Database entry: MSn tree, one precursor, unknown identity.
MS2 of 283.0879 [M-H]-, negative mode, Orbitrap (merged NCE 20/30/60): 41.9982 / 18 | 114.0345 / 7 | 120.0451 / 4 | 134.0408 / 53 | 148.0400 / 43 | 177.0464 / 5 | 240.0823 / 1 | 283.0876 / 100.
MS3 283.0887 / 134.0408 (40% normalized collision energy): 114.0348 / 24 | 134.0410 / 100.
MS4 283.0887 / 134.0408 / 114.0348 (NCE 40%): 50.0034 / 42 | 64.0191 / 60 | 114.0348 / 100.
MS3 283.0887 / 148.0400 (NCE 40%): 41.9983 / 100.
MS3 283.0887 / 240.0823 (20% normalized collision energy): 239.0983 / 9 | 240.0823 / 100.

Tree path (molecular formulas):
C16H12FN2O2-, minus C8H7NO2 gives C8H5FN-, minus FH gives C8H4N-
C16H12FN2O2-, minus C8H6FN gives C8H6NO2-
C16H12FN2O2-, minus CHNO gives C15H11FNO-
{"formula": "C16H13FN2O2", "smiles": "c1ccc(O)cc1CNC(=O)c1cc2cc(F)ccc2[nH]1"}
